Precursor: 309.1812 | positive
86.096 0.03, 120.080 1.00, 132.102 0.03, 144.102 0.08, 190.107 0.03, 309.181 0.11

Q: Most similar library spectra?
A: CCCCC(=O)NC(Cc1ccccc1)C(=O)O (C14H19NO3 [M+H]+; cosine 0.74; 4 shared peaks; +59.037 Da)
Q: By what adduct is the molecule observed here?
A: [M+H]+
Q: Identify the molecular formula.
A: C16H24N2O4
Q: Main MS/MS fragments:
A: 144.102 C7H14NO2+, 120.080 C8H10N+
Q: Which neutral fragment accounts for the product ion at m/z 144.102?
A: C9H11NO2
Q: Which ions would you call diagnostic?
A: 86.096 = leucine/isoleucine immonium
Q: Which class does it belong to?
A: Peptidomimetics / Hybrid peptides
Q: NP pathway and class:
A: Amino acids and Peptides > Small peptides > Dipeptides
Q: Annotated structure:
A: CC(C)CC(NC(=O)C(O)C(N)Cc1ccccc1)C(=O)O
Q: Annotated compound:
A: Bestatin
Q: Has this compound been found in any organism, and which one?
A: Streptomyces olivoreticuli, Streptomyces abikoensis
Q: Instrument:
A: Orbitrap ID-X
Q: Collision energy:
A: NCE 20
